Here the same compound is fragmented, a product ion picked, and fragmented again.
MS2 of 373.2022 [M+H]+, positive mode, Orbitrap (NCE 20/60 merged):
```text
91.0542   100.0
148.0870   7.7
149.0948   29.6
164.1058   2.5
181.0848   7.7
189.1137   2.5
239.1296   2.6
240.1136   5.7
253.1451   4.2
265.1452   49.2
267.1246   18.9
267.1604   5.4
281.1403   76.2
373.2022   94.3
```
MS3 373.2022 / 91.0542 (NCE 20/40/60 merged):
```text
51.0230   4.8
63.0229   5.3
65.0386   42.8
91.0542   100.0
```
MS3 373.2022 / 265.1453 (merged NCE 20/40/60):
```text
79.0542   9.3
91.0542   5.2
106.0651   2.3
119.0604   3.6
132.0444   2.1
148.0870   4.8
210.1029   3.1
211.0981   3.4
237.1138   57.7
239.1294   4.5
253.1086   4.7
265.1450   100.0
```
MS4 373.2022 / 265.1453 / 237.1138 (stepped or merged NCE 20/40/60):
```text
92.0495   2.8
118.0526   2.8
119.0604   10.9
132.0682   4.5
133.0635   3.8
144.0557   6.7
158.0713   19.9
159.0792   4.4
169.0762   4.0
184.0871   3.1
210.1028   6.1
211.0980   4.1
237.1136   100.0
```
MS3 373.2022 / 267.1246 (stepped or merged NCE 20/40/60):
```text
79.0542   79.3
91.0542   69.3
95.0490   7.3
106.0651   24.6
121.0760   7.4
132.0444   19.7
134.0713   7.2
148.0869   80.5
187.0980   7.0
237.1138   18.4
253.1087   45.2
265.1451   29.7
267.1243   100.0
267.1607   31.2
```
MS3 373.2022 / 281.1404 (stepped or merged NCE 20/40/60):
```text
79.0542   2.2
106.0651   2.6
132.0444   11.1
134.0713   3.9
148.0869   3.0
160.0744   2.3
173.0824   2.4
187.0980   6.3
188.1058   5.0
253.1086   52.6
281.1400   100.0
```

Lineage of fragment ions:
C23H25N4O+, minus C16H18N4O gives C7H7+
C23H25N4O+, minus C7H8O gives C16H17N4+, minus C2H4 gives C14H13N4+
C23H25N4O+, minus C8H10 gives C15H15N4O+
C23H25N4O+, minus C7H8 gives C16H17N4O+
Anyone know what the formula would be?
C23H24N4O
Structure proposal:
c1ccc(CNc2nc(N3CCOc4ccccc43)nc3c2CCCC3)cc1
